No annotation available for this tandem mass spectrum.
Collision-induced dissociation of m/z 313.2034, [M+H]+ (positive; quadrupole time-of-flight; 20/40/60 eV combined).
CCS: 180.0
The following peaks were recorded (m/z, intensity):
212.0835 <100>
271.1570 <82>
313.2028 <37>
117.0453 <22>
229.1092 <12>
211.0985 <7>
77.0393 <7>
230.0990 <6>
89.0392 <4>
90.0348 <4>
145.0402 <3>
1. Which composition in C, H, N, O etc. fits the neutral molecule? C18H24N4O
2. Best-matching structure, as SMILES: N(C(=O)c1nc(C2CC2)n(-c2ccccc2)n1)(C(C)C)C(C)C
